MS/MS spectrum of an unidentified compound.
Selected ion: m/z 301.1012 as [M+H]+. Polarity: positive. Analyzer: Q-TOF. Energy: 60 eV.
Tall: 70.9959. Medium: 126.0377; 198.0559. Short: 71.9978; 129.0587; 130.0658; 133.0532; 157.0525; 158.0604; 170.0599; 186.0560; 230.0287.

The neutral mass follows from [M+H]+ as 301.1012 - 1.0073 = 300.0939 Da.
48 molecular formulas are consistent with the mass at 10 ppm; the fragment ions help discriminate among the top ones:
C9H16N8S2 0.0 ppm, 98%
C13H17FN2O3S -1.6 ppm, 99%
C7H18FN6O2PS +1.9 ppm, 100%
C16H16N2O2S +2.2 ppm, 100%
C11H17ClN6S +5.1 ppm, 100%
Both C16H16N2O2S and C11H17ClN6S annotate the same product ions, yet the formula is C16H16N2O2S (+2.2 ppm, RDBE 10).
Peak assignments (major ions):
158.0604 C10H8NO+, loss of C6H9NOS
130.0658 C9H8N+, loss of C7H9NO2S
126.0377 C6H8NS+, loss of C10H9NO2
The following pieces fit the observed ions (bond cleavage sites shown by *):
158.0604 *c1ccnc2cc(OC)ccc12
130.0658 *c1ccc2c(*)ccnc2c1
126.0377 *Cc1csc(CC)n1
Formula C16H16N2O2S - structure n1c(COc2ccnc3cc(OC)ccc23)csc1CC.
